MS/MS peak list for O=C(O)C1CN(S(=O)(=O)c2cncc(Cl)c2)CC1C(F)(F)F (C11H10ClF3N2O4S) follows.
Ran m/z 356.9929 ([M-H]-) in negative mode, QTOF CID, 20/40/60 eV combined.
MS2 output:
111.995 <14>; 127.006 <5>; 175.958 <27>; 190.969 <49>; 292.995 <3>; 313.003 <100>; 356.993 <18>
Collision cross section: 172.8
